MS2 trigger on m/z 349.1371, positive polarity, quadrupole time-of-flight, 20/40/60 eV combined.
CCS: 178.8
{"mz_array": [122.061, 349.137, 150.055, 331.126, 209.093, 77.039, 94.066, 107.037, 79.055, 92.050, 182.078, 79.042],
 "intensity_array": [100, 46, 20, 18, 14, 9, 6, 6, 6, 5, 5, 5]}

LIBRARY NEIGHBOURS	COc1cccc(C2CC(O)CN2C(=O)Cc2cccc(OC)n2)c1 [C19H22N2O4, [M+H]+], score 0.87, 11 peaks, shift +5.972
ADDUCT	[M+H]+
CANDIDATE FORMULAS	C18H18F2N2O3 (+3.7 ppm), C17H20N2O6 (-6.6 ppm), C8H22F2N8OS2 (-8.0 ppm), C18H24N2OS2 (-9.1 ppm); 86 CHNOPSFCl formulas within 10 ppm
FORMULA	C18H18F2N2O3
NEUTRAL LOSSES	H2O (water) to 331.126
GROUPS	amide, alcohol, methoxy, benzene ring, pyridine, pyrrolidine, aryl fluoride
SMILES	COc1cccc(CC(=O)N2CC(O)CC2c2ccc(F)c(F)c2)n1
